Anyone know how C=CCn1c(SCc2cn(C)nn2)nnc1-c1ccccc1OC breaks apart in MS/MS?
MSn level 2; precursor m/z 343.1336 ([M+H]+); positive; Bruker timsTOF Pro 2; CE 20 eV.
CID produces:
BEGIN PEAKS
68.0495: 72
100.0221: 24
246.0700: 21
248.0860: 999
250.0831: 64
274.0921: 45
315.1276: 103
343.1344: 879
END PEAKS
Collision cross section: 179.0
